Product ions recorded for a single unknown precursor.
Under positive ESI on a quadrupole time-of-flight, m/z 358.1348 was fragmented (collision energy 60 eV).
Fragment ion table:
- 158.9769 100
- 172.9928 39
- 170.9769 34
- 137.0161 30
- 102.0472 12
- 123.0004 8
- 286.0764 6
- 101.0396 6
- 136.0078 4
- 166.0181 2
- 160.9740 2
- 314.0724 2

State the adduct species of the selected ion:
[M+H]+
Enter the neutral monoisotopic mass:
357.1262
Proposed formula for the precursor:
C18H26Cl2NO2+
Annotate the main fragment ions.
286.0764 C14H18Cl2NO+
Assign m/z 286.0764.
C14H18Cl2NO+
Which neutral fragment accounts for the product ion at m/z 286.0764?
C4H8O
Identify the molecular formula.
C18H25Cl2NO2
Determine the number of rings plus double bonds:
6
What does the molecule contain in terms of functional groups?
amide, alcohol, benzene ring, pyrrolidine, aryl chloride
Q: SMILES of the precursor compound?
CCC(CC)(C(=O)N1CC(C)C(CO)C1)c1ccc(Cl)c(Cl)c1
